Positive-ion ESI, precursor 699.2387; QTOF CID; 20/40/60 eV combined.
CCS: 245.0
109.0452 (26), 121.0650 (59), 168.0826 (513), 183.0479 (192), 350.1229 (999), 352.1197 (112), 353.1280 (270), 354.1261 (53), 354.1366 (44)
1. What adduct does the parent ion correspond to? [2M+H]+
2. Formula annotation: C18H20FNO3S
3. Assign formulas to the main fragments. 183.0479 C9H11O2S+; 121.0650 C8H9O+
4. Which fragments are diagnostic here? 109.0452 = fluorobenzyl
5. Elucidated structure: c1c(F)cccc1CC(=O)N(C)C(C)c1ccc(S(C)(=O)=O)cc1
